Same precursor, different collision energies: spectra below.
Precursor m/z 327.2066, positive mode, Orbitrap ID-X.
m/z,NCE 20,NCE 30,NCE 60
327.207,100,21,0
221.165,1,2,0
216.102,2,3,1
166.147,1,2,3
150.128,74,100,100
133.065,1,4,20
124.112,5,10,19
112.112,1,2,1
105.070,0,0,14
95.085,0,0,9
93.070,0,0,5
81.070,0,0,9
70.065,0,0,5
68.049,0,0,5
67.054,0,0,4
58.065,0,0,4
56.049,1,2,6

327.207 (C20H27N2O2+) rules the low-energy spectrum, and 150.128 (C10H16N+) rules the high-energy one.
{"adduct": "[M+H]+", "fragments": "150.128 C10H16N+; 133.065 C9H9O+; 124.112 C8H14N+; 105.070 C8H9+", "formula": "C20H26N2O2", "smiles": "O=C(C1CCc2ccccc2O1)N1CC(N2CC3CCCC3C2)C1"}
